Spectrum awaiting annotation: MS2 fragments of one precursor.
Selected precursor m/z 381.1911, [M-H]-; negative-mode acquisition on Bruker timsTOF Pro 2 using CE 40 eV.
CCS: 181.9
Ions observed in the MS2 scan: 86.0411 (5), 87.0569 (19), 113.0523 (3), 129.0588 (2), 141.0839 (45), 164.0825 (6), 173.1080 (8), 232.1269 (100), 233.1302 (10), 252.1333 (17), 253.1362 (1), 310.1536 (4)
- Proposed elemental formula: C19H25F3N4O
- 2D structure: CCN(Cc1ccc2[nH]ccc2c1)C(=O)NC1CCN(CC(F)(F)F)CC1
